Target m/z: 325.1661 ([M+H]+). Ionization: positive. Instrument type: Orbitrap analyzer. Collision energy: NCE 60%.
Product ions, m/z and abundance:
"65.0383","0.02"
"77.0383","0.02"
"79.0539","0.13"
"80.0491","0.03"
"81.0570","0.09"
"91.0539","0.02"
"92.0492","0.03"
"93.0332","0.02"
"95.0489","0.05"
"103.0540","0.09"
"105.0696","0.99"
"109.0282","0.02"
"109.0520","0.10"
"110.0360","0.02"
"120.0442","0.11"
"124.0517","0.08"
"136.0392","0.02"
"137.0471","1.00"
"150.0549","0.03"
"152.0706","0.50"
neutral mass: 324.1586
precursor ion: C18H21N4O2+
formula: C18H20N4O2
rdbe: 11
name: N-[3-methoxy-4-(2-phenylethoxy)benzyl]-4H-1,2,4-triazol-4-amine
smiles: COc1cc(CNn2cnnc2)ccc1OCCc1ccccc1
